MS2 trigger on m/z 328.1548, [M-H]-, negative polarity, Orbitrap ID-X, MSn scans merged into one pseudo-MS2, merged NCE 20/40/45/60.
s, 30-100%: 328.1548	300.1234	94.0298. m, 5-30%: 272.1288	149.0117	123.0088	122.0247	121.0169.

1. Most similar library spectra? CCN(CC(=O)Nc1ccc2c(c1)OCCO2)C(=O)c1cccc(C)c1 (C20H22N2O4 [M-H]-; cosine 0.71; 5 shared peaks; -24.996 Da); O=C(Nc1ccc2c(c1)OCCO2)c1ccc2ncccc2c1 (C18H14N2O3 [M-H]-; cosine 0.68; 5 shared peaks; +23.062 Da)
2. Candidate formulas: C17H25F2NOS (-1.3 ppm), C19H23NO4 (-1.9 ppm), C12H20FN7O3 (+2.8 ppm), C12H28FN3O2S2 (+4.2 ppm); 19 CHNOPSFCl formulas within 5 ppm
3. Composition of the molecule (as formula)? C19H23NO4
4. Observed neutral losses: C2H4 (ethylene) to 300.1234
5. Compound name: N-(2,3-DIHYDRO-1,4-BENZODIOXIN-6-YL)-4,7,7-TRIMETHYL-3-OXOBICYCLO[2.2.1]HEPTANE-1-CARBOXAMIDE
6. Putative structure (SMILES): CC12CCC(C(=O)Nc3ccc4c(c3)OCCO4)(CC1=O)C2(C)C
